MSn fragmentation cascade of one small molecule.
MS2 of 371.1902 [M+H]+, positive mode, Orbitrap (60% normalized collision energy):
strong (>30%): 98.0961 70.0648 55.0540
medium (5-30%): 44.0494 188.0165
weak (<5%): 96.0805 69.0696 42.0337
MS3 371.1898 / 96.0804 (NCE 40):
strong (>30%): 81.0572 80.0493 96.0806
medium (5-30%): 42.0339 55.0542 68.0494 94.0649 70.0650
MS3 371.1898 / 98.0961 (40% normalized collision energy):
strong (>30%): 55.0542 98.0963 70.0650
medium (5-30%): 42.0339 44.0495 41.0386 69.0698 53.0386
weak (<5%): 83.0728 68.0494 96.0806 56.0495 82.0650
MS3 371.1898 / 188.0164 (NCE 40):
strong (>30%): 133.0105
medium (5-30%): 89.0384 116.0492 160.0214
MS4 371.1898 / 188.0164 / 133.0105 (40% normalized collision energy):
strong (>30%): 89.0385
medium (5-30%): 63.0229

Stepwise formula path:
C20H27N4OS+, minus C14H17N3OS gives C6H10N+
C20H27N4OS+, minus C14H15N3OS gives C6H12N+
C20H27N4OS+, minus C10H21N3 gives C10H6NOS+, minus C2HNO gives C8H5S+
1. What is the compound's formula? C20H26N4OS
2. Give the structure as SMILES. CN1CCC(N2CCN(C(=O)c3ccc(-c4cccs4)nc3)CC2)CC1
3. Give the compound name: 1-(1-METHYLPIPERIDIN-4-YL)-4-[6-(THIOPHEN-2-YL)PYRIDINE-3-CARBONYL]PIPERAZINE
